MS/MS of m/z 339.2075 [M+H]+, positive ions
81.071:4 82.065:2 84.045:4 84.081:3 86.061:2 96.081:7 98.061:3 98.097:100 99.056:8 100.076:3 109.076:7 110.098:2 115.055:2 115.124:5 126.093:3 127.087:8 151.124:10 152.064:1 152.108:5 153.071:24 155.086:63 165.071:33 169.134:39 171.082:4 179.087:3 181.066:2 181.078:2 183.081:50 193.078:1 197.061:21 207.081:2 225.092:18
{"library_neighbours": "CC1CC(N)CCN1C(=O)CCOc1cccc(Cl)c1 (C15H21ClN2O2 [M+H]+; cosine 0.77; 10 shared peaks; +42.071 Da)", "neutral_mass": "338.1994", "candidate_formulas": "C14H26N8S (+0.3 ppm), C13H28ClFN6O (+1.5 ppm), C21H26N2O2 (+2.4 ppm); 30 CHNOPSFCl formulas within 10 ppm", "formula": "C21H26N2O2", "fragments": "225.092 C15H13O2+, 183.081 C13H11O+, 169.134 C9H17N2O+, 165.071 C13H9+, 155.086 C12H11+, 153.071 C12H9+, 151.124 C9H15N2+, 98.097 C6H12N+", "smiles": "CC1CC(N)CCN1C(=O)CCOc1ccccc1-c1ccccc1", "instrument": "Bruker timsTOF Pro 2", "collision_energy": "40 eV", "ccs": "178.9"}
